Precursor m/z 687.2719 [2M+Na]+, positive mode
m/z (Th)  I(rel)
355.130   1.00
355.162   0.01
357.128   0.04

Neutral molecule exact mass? 332.1404. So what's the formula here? C17H21ClN4O. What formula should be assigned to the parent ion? C34H42Cl2N8NaO2+. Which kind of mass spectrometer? Bruker timsTOF Pro 2. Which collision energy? 20/40/60 eV combined. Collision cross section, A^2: 244.2.
